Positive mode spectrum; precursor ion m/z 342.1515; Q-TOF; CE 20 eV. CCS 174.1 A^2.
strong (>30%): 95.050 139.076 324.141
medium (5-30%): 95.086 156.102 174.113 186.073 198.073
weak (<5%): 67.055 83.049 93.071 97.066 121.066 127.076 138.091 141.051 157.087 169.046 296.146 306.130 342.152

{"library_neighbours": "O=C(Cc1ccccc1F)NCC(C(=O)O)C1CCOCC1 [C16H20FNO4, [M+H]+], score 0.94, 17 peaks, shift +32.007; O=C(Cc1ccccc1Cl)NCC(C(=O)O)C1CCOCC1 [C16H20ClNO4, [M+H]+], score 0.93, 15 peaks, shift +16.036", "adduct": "[M+H]+", "candidate_formulas": "C17H21F2NO4 (+1.1 ppm), C14H26Cl2FN3O (+1.5 ppm), C15H18F3N5O (-6.2 ppm); 48 CHNOPSFCl formulas within 10 ppm", "formula": "C17H21F2NO4", "neutral_losses": "H2O (water) to 324.141", "groups": "carboxylic acid, amide, benzene ring, aryl fluoride", "name": "3-[3-(2,4-difluorophenyl)propanamido]-2-(oxan-4-yl)propanoic acid", "smiles": "c1(CCC(=O)NCC(C(=O)O)C2CCOCC2)ccc(F)cc1F"}
